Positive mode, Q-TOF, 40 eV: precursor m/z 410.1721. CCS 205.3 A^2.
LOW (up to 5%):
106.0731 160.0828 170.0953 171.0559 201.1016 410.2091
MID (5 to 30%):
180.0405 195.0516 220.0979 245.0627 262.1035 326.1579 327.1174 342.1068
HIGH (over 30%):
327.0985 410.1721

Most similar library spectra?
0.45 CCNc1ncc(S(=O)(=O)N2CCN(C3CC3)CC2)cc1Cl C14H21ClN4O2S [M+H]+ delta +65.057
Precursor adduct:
[M+Na]+
Which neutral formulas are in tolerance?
C15H23F2N7O3 (-0.4 ppm), C20H26ClN5O (+0.8 ppm), C10H26FN9O4S (+4.2 ppm), C11H27FN7O5P (+8.6 ppm), C12H27F2N7O3S (-9.1 ppm); 76 CHNOPSFCl formulas within 10 ppm
Best-fit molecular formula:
C20H26ClN5O
What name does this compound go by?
N-[(2-chlorophenyl)methyl]-N-cyclopentyl-1-(piperidin-4-yl)-1H-1,2,3-triazole-4-carboxamide
Enter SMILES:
O=C(c1cn(C2CCNCC2)nn1)N(Cc1ccccc1Cl)C1CCCC1
